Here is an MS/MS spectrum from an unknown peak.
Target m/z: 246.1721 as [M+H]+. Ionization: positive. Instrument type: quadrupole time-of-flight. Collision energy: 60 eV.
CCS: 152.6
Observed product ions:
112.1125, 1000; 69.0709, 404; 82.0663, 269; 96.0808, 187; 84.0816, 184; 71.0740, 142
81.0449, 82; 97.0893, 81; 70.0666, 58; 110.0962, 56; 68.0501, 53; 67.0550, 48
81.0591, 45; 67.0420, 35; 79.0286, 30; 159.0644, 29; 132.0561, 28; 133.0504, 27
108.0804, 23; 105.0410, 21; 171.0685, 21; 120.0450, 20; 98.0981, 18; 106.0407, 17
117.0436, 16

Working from [M+H]+: M = 246.1721 - 1.0073 = 245.1648 Da.
Candidate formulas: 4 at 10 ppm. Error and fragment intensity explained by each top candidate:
C10H20FN5O -1.5 ppm, 90%
C13H19N5 +3.2 ppm, 94%
C12H23NO4 +8.6 ppm, 88%
Evidence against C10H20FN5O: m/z 159.0644 is matched only by C8H7N4+ from C13H19N5.
Since C13H19N5 explains more fragment intensity than any rival, it was chosen (+3.2 ppm, RDBE 7).
So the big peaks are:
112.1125 C7H14N+, loss of C6H6N4
96.0808 C6H10N+, loss of C7H10N4
84.0816 C5H10N+, loss of C8H10N4; tetrahydropyridinium (piperidine type)
82.0663 C5H8N+, loss of C8H12N4
81.0449 C4H5N2+, loss of C9H15N3
71.0740 C4H9N+, loss of C9H11N4
69.0709 C5H9+, loss of C8H11N5
Each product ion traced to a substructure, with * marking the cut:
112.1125 *C1CCN(C)C(C)C1
81.0449 *c1ccnc(*)n1
Here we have 2-[(1,2-dimethylpiperidin-4-yl)(methyl)amino]pyrimidine-4-carbonitrile, C13H19N5, whose SMILES is CC1CC(N(C)c2nccc(C#N)n2)CCN1C.
